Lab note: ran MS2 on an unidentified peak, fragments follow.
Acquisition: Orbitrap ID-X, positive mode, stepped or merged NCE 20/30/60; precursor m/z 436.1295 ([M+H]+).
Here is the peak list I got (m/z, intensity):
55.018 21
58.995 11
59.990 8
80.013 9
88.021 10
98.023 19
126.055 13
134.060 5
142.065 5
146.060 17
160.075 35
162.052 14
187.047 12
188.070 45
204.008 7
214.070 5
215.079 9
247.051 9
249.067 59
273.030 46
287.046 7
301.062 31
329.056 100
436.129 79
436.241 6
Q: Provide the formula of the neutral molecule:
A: C21H20F3N3O2S
Q: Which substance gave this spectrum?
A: 2-(3-ethyl-4-oxo-2-{[3-(trifluoromethyl)phenyl]imino}-1,3-thiazolidin-5-yl)-N-(3-methylphenyl)acetamide
Q: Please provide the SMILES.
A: CCN1C(=O)C(CC(=O)Nc2cccc(C)c2)SC1=Nc1cccc(C(F)(F)F)c1
